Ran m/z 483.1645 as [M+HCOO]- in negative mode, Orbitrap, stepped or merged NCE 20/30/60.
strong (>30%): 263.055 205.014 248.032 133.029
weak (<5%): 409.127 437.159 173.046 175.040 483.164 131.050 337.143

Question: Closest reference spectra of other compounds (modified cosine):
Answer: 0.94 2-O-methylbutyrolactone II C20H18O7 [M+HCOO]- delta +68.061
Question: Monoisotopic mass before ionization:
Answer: 438.1679
Question: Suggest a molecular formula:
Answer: C25H26O7
Question: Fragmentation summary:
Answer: 263.055 C13H11O6-; 248.032 C12H8O6-; 133.029 C8H5O2-
Question: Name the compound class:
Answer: Fatty acid esters
Question: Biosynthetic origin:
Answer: Shikimates and Phenylpropanoids / Lignans
Question: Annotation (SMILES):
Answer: COC(=O)C1(Cc2ccc(O)c(CC=C(C)C)c2)OC(=O)C(OC)=C1c1ccc(O)cc1
Question: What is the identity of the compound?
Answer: 2-O-methylbutyrolactone I
Question: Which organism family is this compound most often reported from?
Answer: Trichocomaceae
